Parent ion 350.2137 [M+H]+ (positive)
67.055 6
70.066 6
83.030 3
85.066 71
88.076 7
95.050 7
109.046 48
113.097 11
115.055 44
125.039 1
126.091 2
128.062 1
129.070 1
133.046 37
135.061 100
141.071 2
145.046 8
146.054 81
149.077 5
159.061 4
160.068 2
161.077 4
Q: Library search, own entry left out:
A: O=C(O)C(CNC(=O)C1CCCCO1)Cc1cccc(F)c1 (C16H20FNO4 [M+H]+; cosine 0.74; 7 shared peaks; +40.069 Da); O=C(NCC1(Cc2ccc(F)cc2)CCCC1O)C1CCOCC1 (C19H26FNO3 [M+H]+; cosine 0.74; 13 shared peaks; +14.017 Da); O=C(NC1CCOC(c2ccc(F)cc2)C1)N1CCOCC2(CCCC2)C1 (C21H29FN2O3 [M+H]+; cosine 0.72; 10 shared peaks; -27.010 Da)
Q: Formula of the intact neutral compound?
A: C20H28FNO3
Q: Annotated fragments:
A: 146.054 C10H7F+, 135.061 C9H8F+, 133.046 C9H6F+, 109.046 C7H6F+, 85.066 C5H9O+
Q: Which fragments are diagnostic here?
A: 109.046 = fluorobenzyl
Q: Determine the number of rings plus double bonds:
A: 7
Q: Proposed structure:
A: CCOC1(C(=O)N(C)C2CCOC(c3ccc(F)cc3)C2)CCCC1
Q: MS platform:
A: Bruker timsTOF Pro 2
Q: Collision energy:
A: 60 eV
Q: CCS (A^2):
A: 185.2
